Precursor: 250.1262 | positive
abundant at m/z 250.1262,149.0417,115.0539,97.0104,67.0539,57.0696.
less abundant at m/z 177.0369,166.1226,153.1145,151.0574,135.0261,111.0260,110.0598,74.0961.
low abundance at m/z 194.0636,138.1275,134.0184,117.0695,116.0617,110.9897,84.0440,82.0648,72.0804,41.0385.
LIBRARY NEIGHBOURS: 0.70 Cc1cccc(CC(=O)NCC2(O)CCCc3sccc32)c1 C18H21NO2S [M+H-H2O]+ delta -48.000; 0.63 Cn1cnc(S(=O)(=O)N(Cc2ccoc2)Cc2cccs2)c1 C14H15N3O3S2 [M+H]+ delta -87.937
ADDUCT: [M+H]+
CANDIDATE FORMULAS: C14H19NOS (+0.8 ppm), C11H20FNO2S (-3.8 ppm), C9H14F3N5 (-4.8 ppm)
FORMULA: C14H19NOS
SMILES: CC(C)CNC(=O)C=CC=CCc1cccs1
MAIN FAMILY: Asteraceae
INSTRUMENT: Orbitrap ID-X
COLLISION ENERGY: 30% (normalized)
